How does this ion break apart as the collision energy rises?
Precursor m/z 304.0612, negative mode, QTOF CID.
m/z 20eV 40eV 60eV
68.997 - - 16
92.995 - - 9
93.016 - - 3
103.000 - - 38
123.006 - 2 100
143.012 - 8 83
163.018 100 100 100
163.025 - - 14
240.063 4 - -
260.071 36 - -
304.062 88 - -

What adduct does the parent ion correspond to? [M-H]-. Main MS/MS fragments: 260.071 C12H10F4NO-, 163.018 C7H3F4-, 143.012 C7H2F3-, 123.006 C7HF2-, 68.997 CF3-. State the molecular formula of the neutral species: C13H11F4NO3. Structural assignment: O=C(O)C1CCN(C(=O)c2ccc(F)cc2C(F)(F)F)C1.
